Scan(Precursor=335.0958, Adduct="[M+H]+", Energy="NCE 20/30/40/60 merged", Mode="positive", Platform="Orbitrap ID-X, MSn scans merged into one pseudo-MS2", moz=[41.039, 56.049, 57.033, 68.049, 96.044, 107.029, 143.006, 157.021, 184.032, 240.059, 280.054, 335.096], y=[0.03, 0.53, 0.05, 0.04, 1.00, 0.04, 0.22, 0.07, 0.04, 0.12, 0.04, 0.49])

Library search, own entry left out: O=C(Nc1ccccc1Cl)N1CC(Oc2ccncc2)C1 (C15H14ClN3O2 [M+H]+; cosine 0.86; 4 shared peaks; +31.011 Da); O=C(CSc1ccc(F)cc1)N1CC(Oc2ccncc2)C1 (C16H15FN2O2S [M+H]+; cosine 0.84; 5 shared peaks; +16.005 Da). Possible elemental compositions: C17H16ClFN2O2 (+0.3 ppm), C11H17F3O8 (+2.9 ppm), C13H14F4N4S (+3.0 ppm); 42 CHNOPSFCl formulas within 5 ppm. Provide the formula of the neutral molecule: C17H16ClFN2O2. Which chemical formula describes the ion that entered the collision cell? C17H17ClFN2O2+. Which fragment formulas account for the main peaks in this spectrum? 240.059 C12H12ClFNO+; 184.032 C9H8ClFN+; 157.021 C8H7ClF+; 143.006 C7H5ClF+; 96.044 C5H6NO+; 68.049 C4H6N+; 57.033 C3H5O+; 56.049 C3H6N+. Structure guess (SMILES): c1(CCC(=O)N2CC(Oc3ccncc3)C2)ccc(F)c(Cl)c1.
